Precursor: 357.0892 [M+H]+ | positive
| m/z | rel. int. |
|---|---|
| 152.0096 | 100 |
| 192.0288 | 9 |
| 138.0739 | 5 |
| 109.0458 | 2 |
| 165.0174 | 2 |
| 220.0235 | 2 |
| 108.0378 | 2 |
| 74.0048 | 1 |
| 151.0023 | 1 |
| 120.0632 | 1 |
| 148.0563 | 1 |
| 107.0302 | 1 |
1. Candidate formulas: C16H15F3N2O2S (+3.6 ppm), C11H16N8O2S2 (-5.2 ppm), C7H17Cl2F3N8O (-9.9 ppm); 130 CHNOPSFCl formulas within 10 ppm
2. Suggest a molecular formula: C16H15F3N2O2S
3. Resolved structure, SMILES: O=C(Cc1nc(-c2ccc(F)cc2)cs1)N1CCOC(C(F)F)C1
4. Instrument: Bruker timsTOF Pro 2
5. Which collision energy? 60 eV
6. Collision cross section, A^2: 179.9
